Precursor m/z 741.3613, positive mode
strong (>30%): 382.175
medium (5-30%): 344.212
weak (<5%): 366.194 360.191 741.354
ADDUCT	[2M+Na]+
FORMULA	C19H25N3O4
FRAGMENTS	382.175 C19H25N3NaO4+
INSTRUMENT	Bruker timsTOF Pro 2
COLLISION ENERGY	20 eV
CCS	258.3
